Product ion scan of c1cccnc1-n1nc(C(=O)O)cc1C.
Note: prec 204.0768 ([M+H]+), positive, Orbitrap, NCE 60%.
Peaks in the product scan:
51.0227 / 12%
54.0336 / 8%
65.0383 / 8%
78.0335 / 45% C5H4N+
90.0335 / 24%
90.0462 / 4%
96.0441 / 100%
117.0446 / 10%
117.0571 / 37%
118.0523 / 15%
135.0551 / 7%
158.0711 / 12% C9H8N3+
